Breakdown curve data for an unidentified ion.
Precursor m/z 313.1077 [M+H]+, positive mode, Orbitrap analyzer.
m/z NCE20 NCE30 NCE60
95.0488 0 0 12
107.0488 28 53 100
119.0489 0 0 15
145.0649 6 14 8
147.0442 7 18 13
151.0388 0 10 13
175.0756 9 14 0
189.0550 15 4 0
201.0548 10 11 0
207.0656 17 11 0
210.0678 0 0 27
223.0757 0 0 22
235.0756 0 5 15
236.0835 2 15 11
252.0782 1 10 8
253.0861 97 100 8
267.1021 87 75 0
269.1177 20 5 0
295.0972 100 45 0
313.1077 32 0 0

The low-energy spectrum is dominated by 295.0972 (C18H15O4+), the high-energy spectrum by 107.0488 (C7H7O+).
1. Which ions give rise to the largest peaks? 295.0972 C18H15O4+; 269.1177 C17H17O3+; 267.1021 C17H15O3+; 253.0861 C16H13O3+; 252.0782 C16H12O3+; 236.0835 C16H12O2+; 235.0756 C16H11O2+; 223.0757 C15H11O2+
2. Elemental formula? C18H16O5
3. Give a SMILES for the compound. COc1ccc(C2=CC(=O)OC2Cc2ccc(O)cc2)c(O)c1
4. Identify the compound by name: Puerol B
